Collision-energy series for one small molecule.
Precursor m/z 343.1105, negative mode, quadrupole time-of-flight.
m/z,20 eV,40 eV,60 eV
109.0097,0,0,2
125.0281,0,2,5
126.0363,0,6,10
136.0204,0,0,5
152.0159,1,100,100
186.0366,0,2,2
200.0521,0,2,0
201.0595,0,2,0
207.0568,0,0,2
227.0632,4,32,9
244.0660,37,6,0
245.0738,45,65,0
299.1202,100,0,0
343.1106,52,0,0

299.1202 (C17H16FN2O2-) rules the low-energy spectrum, and 152.0159 (C7H3FNO2-) rules the high-energy one.
{"adduct": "[M-H]-", "fragments": "299.1202 C17H16FN2O2-, 245.0738 C13H10FN2O2-, 244.0660 C13H9FN2O2-, 227.0632 C13H8FN2O-, 152.0159 C7H3FNO2-, 126.0363 C6H5FNO-", "formula": "C18H17FN2O4", "smiles": "Cc1ncc(C(=O)O)cc1C(=O)Nc1cc(F)ccc1OCC1CC1"}
